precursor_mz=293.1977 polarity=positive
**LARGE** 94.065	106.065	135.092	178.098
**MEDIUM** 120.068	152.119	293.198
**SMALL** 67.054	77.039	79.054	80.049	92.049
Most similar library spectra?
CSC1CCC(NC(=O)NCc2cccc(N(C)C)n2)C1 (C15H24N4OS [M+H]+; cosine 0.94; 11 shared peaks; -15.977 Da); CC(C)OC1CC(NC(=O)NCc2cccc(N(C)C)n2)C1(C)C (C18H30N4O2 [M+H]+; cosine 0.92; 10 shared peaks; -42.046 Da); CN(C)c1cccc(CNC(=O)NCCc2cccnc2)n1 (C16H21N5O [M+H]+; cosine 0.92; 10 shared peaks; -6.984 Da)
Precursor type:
[M+H]+
Formula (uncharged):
C15H24N4O2
Determine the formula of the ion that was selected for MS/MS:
C15H25N4O2+
Which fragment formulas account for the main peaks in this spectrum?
178.098 C9H12N3O+, 152.119 C8H14N3+, 135.092 C8H11N2+, 106.065 C7H8N+, 94.065 C6H8N+
Total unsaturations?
6
Name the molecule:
3-(1-cyclopropyl-2-methoxyethyl)-1-{[6-(dimethylamino)pyridin-2-yl]methyl}urea
Candidate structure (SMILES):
COCC(NC(=O)NCc1cccc(N(C)C)n1)C1CC1
Instrument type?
Bruker timsTOF Pro 2
Energy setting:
stepped 20/40/60 eV
CCS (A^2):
170.6
